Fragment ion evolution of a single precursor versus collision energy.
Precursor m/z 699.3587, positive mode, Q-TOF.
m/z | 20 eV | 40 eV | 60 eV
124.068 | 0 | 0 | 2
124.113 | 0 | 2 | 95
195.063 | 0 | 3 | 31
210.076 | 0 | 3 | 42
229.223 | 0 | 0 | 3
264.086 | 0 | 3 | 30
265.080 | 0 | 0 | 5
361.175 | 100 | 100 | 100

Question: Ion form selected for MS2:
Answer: [2M+Na]+
Question: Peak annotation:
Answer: 361.175 C18H22N6NaO+; 264.086 C12H11N5NaO+; 210.076 C9H9N5Na+; 124.113 C8H14N+
Question: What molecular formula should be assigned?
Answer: C18H22N6O
Question: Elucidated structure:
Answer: Cc1cc(C)n2ncc(-c3noc(C4CCN4C4CCCC4)n3)c2n1
